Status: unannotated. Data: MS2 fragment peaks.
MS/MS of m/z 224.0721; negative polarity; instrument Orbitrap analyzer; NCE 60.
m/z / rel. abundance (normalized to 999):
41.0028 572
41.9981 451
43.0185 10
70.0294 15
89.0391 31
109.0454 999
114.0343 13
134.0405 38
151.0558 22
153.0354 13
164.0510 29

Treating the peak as [M-H]- leaves a neutral of 224.0721 + 1.0073 = 225.0794 Da.
Neutral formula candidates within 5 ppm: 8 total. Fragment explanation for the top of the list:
C5H13FN5O2P +1.3 ppm, 100%
C14H11NO2 +1.8 ppm, 50%
C11H12FNO3 -3.3 ppm, 100%
Rather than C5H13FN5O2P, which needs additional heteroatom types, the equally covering C11H12FNO3 is selected (-3.3 ppm, RDBE 6).
My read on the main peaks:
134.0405 C8H5FN-, loss of C3H6O3
109.0454 C7H6F-, loss of C4H5NO3
89.0391 C7H5-, loss of C4H6FNO3
41.9981 CNO-, loss of C10H11FO2; cyanate
41.0028 C2HO-, loss of C9H10FNO2
Correct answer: CC(=O)NC(C(=O)O)c1ccc(F)c(C)c1 with formula C11H12FNO3
